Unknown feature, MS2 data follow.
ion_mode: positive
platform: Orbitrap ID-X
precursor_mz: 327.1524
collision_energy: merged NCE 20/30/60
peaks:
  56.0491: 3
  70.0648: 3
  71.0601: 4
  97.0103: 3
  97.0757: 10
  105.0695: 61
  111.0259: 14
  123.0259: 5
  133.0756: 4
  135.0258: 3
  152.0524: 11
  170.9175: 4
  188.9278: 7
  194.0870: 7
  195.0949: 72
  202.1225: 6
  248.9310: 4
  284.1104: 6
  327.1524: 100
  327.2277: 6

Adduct [M+H-H2O]+ -> M = 327.1524 + 17.0033 = 344.1557 Da
29 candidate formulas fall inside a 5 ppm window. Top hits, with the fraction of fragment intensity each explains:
C19H24N2O2S -0.5 ppm, 94%
C9H22F2N8O2S +0.7 ppm, 91%
C10H26FN6O2PS -0.8 ppm, 91%
C16H25FN2O3S -3.8 ppm, 94%
Candidate C19H24N2O2S preferred (-0.5 ppm, RDBE 9); candidates such as C16H25FN2O3S achieve the same coverage only with more heteroatom kinds.
Diagnostic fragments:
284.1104 C17H18NOS+, loss of C2H5N
195.0949 C10H15N2S+, loss of C9H8O
194.0870 C10H14N2S+, loss of C9H9O
152.0524 C8H10NS+, loss of C11H13NO
111.0259 C6H7S+, loss of C13H16N2O
105.0695 C8H9+, loss of C11H14N2OS
97.0757 C5H9N2+, loss of C14H14OS
The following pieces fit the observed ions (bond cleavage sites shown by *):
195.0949 *C(CN1CCN(*)CC1)c1cccs1
194.0870 *C(CN1CCN(*)CC1)c1cccs1
111.0259 *CC(*)c1cccs1
105.0695 *Cc1cccc(C)c1
The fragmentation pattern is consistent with Cc1cccc(CC(=O)N2CCN(CC(O)c3cccs3)CC2)c1, formula C19H24N2O2S.
Configuration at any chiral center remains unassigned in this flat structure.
